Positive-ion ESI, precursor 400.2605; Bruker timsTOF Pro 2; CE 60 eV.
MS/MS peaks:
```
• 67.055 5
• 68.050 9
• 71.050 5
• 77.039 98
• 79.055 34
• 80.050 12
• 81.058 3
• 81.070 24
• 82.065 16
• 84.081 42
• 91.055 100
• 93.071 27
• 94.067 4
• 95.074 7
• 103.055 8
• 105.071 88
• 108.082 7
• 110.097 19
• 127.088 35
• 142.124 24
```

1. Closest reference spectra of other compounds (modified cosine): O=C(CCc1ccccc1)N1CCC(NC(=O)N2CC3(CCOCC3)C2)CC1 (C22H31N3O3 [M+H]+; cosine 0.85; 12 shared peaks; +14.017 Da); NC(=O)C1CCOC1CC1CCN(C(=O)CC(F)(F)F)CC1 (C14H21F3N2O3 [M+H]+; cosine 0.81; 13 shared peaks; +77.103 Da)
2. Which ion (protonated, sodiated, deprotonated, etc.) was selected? [M+H]+
3. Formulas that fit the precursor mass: C23H33N3O3 (+2.6 ppm), C19H39ClFNO4 (-4.9 ppm), C28H33NO (-7.5 ppm), C17H38ClN3O5 (+8.1 ppm); 45 CHNOPSFCl formulas within 10 ppm
4. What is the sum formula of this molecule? C23H33N3O3
5. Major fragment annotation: 105.071 C8H9+; 91.055 C7H7+; 77.039 C6H5+
6. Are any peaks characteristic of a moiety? 91.055 = benzyl/tropylium, 84.081 = tetrahydropyridinium (piperidine type), 77.039 = phenyl
7. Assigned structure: COCC1(C2CC2)CN(C(=O)NC2CCN(C(=O)CCc3ccccc3)CC2)C1
